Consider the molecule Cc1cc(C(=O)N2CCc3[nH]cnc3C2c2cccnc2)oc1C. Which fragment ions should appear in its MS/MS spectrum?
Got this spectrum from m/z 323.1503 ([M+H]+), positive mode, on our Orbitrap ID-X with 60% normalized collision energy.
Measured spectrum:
{"mz": [67.054,117.057,123.044,130.065,134.060,140.071,145.076,155.060,156.068,157.076,167.061,169.064,172.087,182.072,183.079,184.087],
 "rel": [104,113,1000,762,102,82,116,407,235,953,87,199,109,138,362,658]}
